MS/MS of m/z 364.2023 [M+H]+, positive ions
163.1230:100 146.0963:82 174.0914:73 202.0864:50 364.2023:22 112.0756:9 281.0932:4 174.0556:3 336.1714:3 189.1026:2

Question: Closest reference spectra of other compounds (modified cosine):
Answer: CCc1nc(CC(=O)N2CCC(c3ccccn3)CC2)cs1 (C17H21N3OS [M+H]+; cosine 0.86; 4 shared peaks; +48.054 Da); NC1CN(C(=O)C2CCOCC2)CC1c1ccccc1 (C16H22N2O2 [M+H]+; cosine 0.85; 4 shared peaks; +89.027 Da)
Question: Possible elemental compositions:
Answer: C15H30F4NO2P (0.0 ppm), C22H25N3O2 (+1.0 ppm), C9H24F3N9O3 (-1.1 ppm), C19H29ClF3N (+2.6 ppm); 22 CHNOPSFCl formulas within 5 ppm
Question: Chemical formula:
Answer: C22H25N3O2
Question: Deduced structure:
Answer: CCOc1cccc2[nH]cc(CC(=O)NCC3(c4ccccn4)CCC3)c12
Question: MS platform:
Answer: Orbitrap ID-X
Question: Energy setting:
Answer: 30% (normalized)
